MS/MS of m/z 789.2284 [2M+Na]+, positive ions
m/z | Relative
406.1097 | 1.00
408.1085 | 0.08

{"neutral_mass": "383.1191", "formula": "C21H21NO4S", "instrument": "Bruker timsTOF Pro 2", "collision_energy": "40 eV", "ccs": "263.0"}
